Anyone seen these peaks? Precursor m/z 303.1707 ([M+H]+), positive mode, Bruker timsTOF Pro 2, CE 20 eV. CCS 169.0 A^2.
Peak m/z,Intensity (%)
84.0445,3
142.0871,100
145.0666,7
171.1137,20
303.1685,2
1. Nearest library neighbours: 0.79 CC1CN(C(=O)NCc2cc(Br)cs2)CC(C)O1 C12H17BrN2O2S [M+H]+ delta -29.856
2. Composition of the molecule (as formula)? C17H22N2O3
3. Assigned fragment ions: 171.1137 C8H15N2O2+; 145.0666 C10H9O+; 142.0871 C7H12NO2+; 84.0445 C4H6NO+
4. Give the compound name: (2R,6S)-2,6-dimethyl-N-[(2-methyl-1-benzofuran-3-yl)methyl]morpholine-4-carboxamide
5. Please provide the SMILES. o1c(C)c(CNC(=O)N2CC(C)OC(C)C2)c2ccccc12
